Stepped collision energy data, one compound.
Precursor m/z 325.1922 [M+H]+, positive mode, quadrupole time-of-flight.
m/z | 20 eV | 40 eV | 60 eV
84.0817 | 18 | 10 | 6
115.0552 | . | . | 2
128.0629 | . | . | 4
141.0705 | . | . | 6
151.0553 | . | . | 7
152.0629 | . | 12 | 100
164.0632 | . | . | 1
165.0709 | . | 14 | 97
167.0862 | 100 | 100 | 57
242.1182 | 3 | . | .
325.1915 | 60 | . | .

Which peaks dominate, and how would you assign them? 167.0862 C13H11+; 165.0709 C13H9+; 84.0817 C5H10N+
Formula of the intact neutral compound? C20H24N2O2
What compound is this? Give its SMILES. c1(C(NC(=O)COC2CCNCC2)c2ccccc2)ccccc1
